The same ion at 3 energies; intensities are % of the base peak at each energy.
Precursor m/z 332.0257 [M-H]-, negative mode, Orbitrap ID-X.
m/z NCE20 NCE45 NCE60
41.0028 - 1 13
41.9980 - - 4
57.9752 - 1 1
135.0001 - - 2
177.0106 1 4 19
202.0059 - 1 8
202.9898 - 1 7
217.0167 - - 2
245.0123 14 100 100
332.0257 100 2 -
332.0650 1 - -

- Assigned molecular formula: C15H12ClN3O2S
- Putative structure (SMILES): CCc1nnc(NC(=O)c2ccc(-c3ccccc3Cl)o2)s1
- Identify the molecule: 5-(2-chlorophenyl)-N-(5-ethyl-1,3,4-thiadiazol-2-yl)furan-2-carboxamide
